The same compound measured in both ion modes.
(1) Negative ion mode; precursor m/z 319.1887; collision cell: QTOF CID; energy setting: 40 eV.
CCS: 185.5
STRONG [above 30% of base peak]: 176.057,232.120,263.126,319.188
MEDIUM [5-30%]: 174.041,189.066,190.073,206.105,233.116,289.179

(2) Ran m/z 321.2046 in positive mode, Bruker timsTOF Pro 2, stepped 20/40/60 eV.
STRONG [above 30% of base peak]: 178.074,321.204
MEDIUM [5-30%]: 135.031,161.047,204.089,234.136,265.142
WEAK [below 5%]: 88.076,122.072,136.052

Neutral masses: 320.1960 from 319.1887 as [M-H]-, 320.1973 from 321.2046 as [M+H]+.
Q: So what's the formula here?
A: C15H24N6O2
Q: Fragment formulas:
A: from the [M-H]- precursor, 263.126 C11H15N6O2-; 232.120 C11H14N5O-; 206.105 C9H12N5O-; 176.057 C7H6N5O-; 174.041 C7H4N5O-
Q: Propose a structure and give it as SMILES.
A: CC(C)(C)n1ncc2c(=O)[nH]c(N3CCN(CCO)CC3)nc21
